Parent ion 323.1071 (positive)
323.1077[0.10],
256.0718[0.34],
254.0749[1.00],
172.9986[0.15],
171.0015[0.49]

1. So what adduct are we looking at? [M+H]+
2. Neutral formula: C15H16ClFN4O
3. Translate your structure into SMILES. Cc1ccc(C(=O)N2CCCC(n3ccnn3)C2)c(F)c1Cl
4. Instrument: Bruker timsTOF Pro 2
5. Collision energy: 20 eV
6. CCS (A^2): 172.8
